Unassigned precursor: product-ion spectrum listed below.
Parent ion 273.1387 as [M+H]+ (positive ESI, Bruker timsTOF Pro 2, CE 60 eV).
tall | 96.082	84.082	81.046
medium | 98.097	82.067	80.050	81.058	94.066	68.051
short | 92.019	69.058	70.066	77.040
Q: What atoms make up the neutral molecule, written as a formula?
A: C11H20N4O2S
Q: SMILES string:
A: CN(C)S(=O)(=O)C1CCCN(Cc2ncc[nH]2)C1
Q: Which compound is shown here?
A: 1-[(1H-imidazol-2-yl)methyl]-N,N-dimethylpiperidine-3-sulfonamide
